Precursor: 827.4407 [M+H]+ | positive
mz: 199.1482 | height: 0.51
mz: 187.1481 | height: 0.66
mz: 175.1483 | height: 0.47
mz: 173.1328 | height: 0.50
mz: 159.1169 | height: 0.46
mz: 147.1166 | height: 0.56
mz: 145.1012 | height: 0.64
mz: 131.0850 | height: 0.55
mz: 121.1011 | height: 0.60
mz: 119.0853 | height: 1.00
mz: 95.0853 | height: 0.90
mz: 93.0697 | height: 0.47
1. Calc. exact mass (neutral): 826.4351
2. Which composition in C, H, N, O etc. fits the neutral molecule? C42H66O16
3. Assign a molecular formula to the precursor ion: C42H67O16+
4. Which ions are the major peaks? 187.1481 C14H19+, 145.1012 C11H13+, 121.1011 C9H13+, 119.0853 C9H11+, 95.0853 C7H11+
5. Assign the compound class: Terpene glycosides
6. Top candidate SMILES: CC1CCC2(C(=O)OC3OC(COC4OC(CO)C(O)C(O)C4O)C(O)C(O)C3O)CCC3(C)C(=CCC4C5(C)CCC(O)C(C)(C(=O)O)C5CCC43C)C2C1(C)O
7. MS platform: Orbitrap ID-X
8. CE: 60% (normalized)
